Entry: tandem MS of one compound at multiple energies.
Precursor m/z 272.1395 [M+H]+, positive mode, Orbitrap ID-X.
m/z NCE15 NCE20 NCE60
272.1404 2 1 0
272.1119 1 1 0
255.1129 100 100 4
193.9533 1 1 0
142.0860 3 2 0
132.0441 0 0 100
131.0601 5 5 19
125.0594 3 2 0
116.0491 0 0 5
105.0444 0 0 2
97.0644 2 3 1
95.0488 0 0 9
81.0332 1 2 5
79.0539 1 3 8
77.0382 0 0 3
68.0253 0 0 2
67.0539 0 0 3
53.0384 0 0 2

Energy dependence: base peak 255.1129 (C15H15N2O2+) at low CE -> 132.0441 (C8H6NO+) at high CE.
1. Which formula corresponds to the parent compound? C15H17N3O2
2. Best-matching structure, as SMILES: C12CCC(CC1c1nc(-c3ccc(CN)cc3)no1)O2
3. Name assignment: 1-[4-(5-{7-oxabicyclo[2.2.1]heptan-2-yl}-1,2,4-oxadiazol-3-yl)phenyl]methanamine
